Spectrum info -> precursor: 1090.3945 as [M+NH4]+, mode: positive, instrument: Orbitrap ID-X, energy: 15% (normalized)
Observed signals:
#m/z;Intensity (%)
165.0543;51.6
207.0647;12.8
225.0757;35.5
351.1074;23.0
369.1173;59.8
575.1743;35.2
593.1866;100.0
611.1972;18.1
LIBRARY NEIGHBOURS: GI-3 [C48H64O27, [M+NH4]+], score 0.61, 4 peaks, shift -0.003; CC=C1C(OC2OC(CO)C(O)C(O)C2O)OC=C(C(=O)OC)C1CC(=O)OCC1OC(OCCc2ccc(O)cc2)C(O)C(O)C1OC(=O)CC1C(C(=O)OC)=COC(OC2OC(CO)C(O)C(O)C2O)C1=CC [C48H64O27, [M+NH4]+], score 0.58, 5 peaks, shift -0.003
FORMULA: C48H64O27
CLASS: Lipids and lipid-like molecules / Saccharolipids
NP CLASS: Terpenoids > Monoterpenoids > Secoiridoid monoterpenoids
SMILES: CC=C1C(OC2OC(CO)C(O)C(O)C2O)OC=C(C(=O)OC)C1CC(=O)OCC1OC(OCCc2ccc(O)cc2)C(OC(=O)CC2C(C(=O)OC)=COC(OC3OC(CO)C(O)C(O)C3O)C2=CC)C(O)C1O
NAME: Oleonuezhenide
MAIN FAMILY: Oleaceae
